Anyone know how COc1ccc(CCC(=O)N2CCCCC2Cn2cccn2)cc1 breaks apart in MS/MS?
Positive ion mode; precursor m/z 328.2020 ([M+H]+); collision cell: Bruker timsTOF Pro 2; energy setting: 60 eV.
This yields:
77.0389 8 C6H5+
78.0464 5 C6H6+
91.0549 8 C7H7+
98.0967 5 C6H12N+
121.0652 100 C8H9O+
CCS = 173.7
